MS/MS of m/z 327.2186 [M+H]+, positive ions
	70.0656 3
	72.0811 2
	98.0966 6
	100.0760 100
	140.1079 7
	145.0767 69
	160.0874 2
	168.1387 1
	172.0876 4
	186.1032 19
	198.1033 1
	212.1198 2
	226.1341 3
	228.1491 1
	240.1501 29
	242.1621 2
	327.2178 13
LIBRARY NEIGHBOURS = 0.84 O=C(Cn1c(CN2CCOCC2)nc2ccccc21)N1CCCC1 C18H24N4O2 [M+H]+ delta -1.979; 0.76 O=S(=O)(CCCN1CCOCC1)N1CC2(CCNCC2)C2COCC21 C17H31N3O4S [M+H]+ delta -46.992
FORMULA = C19H26N4O
SMILES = Cc1cccc2c(N3CCCC(CN4CCOCC4)C3)ncnc12
INSTRUMENT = Bruker timsTOF Pro 2
COLLISION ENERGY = 40 eV
CCS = 176.1
